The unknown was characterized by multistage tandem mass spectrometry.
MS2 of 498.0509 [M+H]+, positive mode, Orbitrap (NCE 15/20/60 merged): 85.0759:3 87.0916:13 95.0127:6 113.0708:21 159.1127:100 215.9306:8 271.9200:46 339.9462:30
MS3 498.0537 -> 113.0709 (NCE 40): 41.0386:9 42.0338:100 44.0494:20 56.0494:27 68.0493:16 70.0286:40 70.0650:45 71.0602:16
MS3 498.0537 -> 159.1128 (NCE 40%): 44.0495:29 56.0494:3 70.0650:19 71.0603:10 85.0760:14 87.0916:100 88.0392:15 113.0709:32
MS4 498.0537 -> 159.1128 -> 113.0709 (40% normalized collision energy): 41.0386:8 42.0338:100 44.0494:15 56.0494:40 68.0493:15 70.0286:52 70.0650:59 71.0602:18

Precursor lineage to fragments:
C19H21IN3O5+ -(C14H12INO4)-> C5H9N2O+
C19H21IN3O5+ -(C12H6INO3)-> C7H15N2O2+ -(C2H6O)-> C5H9N2O+
Question: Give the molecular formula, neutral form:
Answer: C19H20IN3O5
Question: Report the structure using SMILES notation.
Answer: N1(C(=O)OCC)CCN(C(=O)c2cc(I)ccc2NC(=O)c2ccco2)CC1
Question: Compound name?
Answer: ethyl 4-[2-(2-furoylamino)-5-iodobenzoyl]-1-piperazinecarboxylate
